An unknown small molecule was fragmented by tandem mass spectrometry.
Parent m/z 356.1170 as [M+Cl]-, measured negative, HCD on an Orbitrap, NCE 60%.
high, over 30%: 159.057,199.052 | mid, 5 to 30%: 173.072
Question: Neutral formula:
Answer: C19H19N3O2
Question: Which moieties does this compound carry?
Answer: amide; benzene ring; pyrimidine
Question: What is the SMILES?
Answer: c1cccc2c(OCC(=O)Nc3ccccc3CC)nc(C)nc12
